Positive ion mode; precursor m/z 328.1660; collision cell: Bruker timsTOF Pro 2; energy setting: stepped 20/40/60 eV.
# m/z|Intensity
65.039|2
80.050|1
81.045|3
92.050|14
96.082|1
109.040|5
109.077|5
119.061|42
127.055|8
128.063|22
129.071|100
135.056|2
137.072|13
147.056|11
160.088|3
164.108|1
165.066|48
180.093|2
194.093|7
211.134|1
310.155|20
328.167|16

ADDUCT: [M+H]+
NEUTRAL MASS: 327.1583
PRECURSOR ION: C18H22N3O3+
FRAGMENTS: 165.066 C8H9N2O2+, 129.071 C10H9+, 119.061 C7H7N2+
FORMULA: C18H21N3O3
RDBE: 10
GROUPS: amide, alcohol, benzene ring, pyrazole
SMILES: O=C(NCC1(O)Cc2ccccc2C1)c1c[nH]nc1C1CCOC1
